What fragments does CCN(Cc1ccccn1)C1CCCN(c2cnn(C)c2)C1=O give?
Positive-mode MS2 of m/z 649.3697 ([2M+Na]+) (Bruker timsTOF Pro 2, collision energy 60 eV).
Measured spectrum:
<peaks>
{215.085, 25};
{215.092, 116};
{336.180, 1000} <C17H23N5NaO+>
</peaks>
Ion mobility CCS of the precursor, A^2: 242.2
